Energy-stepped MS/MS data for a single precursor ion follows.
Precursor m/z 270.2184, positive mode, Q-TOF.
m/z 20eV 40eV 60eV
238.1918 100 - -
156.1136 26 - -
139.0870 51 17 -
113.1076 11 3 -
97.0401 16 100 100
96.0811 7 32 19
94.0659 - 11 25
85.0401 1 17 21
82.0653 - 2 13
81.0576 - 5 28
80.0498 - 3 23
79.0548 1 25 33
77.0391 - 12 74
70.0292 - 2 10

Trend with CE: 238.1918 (C13H24N3O+) dominant early, 97.0401 (C4H5N2O+) dominant late.
Q: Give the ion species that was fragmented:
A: [M+H]+
Q: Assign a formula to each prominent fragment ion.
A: 238.1918 C13H24N3O+; 156.1136 C7H14N3O+; 139.0870 C7H11N2O+; 113.1076 C6H13N2+; 97.0401 C4H5N2O+; 96.0811 C6H10N+; 94.0659 C6H8N+; 85.0401 C3H5N2O+
Q: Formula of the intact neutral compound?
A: C14H27N3O2
Q: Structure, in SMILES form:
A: CCC(CC)(CNC(=O)N1CC2CCC2(N)C1)OC
